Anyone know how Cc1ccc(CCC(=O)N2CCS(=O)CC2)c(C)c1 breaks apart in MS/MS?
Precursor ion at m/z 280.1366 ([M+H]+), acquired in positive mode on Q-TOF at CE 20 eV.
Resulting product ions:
peak_mz Int. annotation
102.0375 7 C4H8NS+
119.0863 41 C9H11+
120.0484 100 C4H10NOS+
133.1021 8 C10H13+
161.0965 2 C11H13O+
204.1395 5 C13H18NO+
280.1367 34 C15H22NO2S+
